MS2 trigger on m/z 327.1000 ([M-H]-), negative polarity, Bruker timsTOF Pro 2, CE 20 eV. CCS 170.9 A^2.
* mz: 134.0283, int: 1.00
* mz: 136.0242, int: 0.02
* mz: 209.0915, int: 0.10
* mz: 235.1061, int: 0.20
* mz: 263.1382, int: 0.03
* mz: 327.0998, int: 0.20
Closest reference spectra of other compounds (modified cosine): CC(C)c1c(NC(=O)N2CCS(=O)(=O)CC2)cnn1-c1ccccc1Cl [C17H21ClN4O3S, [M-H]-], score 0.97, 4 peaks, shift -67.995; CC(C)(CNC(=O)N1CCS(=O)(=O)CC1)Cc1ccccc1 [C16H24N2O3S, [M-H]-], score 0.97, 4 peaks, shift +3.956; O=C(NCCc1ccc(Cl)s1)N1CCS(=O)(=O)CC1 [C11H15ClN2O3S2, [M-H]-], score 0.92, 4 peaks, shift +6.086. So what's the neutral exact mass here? 328.1068. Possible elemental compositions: C12H19F3N2O3S (+1.3 ppm), C10H16N8O3S (+2.0 ppm), C22H16O3 (-8.1 ppm); 65 CHNOPSFCl formulas within 10 ppm. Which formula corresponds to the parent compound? C12H19F3N2O3S. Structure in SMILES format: O=C(NC1CCCC(C(F)(F)F)C1)N1CCS(=O)(=O)CC1.
